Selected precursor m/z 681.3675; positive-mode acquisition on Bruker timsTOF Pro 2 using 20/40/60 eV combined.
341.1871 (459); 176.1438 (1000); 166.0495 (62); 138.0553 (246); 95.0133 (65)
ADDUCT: [2M+H]+
FORMULA: C20H24N2O3
FRAGMENTS: 341.1871 C20H25N2O3+; 176.1438 C12H18N+; 166.0495 C8H8NO3+; 138.0553 C7H8NO2+; 95.0133 C5H3O2+
SMILES: CC(NC(=O)c1ccoc1)C(=O)N1CC(C(C)(C)C)c2ccccc21
